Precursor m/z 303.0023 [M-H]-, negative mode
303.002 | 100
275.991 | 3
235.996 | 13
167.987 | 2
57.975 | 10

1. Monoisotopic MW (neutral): 304.0089
2. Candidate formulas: C12H8N4O2S2 (+2.3 ppm), C9H6F6N2OS (-3.0 ppm), C11H4F4N2O4 (-3.8 ppm); 39 CHNOPSFCl formulas within 5 ppm
3. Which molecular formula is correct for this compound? C12H8N4O2S2
4. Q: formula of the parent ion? C12H7N4O2S2-
5. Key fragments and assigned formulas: 235.996 C9H6N3OS2-
6. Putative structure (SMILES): N#CC1C(=O)Nc2[nH]c(=S)[nH]c(=O)c2C1c1cccs1
7. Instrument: Orbitrap ID-X
8. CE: NCE 20
